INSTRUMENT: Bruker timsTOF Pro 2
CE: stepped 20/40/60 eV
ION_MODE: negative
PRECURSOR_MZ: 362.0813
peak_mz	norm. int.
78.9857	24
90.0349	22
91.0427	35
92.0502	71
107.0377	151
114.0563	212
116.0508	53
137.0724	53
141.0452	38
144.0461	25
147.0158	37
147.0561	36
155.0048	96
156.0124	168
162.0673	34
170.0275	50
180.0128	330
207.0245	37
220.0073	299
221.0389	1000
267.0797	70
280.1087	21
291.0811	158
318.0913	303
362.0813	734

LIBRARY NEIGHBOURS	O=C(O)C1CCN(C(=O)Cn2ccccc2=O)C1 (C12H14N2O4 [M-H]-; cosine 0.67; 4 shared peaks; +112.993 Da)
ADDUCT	[M-H]-
FORMULA	C16H17N3O5S
FRAGMENTS	318.0913 C15H16N3O3S-, 291.0811 C14H15N2O3S-, 221.0389 C10H9N2O2S-, 220.0073 C10H6NO3S-, 114.0563 C5H8NO2-
NAME	(2R)-1-[1-(2-methanesulfonylphenyl)-1H-pyrazole-4-carbonyl]pyrrolidine-2-carboxylic acid
SMILES	CS(=O)(=O)c1ccccc1-n1cc(C(=O)N2CCCC2C(=O)O)cn1
